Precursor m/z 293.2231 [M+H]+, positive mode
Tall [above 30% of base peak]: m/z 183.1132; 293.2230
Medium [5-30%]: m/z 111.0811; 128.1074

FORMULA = C17H28N2O2
FRAGMENTS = 183.1132 C9H15N2O2+, 128.1074 C7H14NO+, 111.0811 C7H11O+
SMILES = CC(C)(CNC(=O)NC1CC12CCOCC2)C1=CCCC1
NAME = 1-[2-(cyclopent-1-en-1-yl)-2-methylpropyl]-3-{6-oxaspiro[2.5]octan-1-yl}urea
INSTRUMENT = Bruker timsTOF Pro 2
COLLISION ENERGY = 20 eV
CCS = 169.7
